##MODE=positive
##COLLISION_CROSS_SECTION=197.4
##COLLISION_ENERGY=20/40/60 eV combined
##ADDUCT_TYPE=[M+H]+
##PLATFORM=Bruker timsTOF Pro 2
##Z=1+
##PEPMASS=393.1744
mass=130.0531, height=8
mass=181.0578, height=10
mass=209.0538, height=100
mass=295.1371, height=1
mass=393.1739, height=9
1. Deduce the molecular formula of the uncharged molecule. C19H22F2N4O3
2. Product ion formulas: 209.0538 C10H7F2N2O+, 181.0578 C9H7F2N2+
3. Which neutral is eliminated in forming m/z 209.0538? C9H16N2O2
4. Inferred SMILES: Cn1c(C(F)F)nc2cc(C(=O)N3CCN(C(=O)C4CCCO4)CC3)ccc21
